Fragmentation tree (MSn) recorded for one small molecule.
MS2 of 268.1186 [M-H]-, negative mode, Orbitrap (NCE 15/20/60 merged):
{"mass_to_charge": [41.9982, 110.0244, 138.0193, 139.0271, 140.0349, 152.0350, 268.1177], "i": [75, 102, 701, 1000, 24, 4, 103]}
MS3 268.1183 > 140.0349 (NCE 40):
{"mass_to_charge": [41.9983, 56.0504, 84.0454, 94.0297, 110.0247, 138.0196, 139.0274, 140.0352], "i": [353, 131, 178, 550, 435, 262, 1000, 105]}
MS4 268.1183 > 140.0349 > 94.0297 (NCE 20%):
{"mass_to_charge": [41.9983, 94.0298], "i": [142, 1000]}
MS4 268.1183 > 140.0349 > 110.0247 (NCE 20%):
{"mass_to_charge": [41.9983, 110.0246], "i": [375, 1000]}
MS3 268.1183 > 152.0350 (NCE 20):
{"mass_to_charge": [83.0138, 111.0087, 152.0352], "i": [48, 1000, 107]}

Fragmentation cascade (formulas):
C13H18NO5- -(C7H12O2)-> C6H6NO3- -(CH2O2)-> C5H4NO-
C13H18NO5- -(C7H12O2)-> C6H6NO3- -(CH2O)-> C5H4NO2-
C13H18NO5- -(C6H12O2)-> C7H6NO3-
FORMULA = C13H19NO5
SMILES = COC(O)(CC(C)C)C1Oc2cc(C)[nH]c(=O)c2O1
